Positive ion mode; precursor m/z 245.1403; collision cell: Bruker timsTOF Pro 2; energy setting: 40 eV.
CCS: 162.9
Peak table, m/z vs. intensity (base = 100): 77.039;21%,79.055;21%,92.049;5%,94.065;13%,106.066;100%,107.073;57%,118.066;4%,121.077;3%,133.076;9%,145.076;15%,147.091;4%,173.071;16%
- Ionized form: [M+H]+
- Computed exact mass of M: 244.1324
- What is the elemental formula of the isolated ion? C13H17N4O+
- Assign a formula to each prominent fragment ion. 107.073 C7H9N+, 106.066 C7H8N+, 77.039 C6H5+
- State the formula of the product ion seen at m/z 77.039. C6H5+
- What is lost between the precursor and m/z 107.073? C6H8N3O
- What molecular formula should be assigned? C13H16N4O
- DBE: 8
- Groups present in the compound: aniline nitrogen; pyridine; pyrimidine
- SMILES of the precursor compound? CCOc1cc(NCc2cncc(C)c2)ncn1
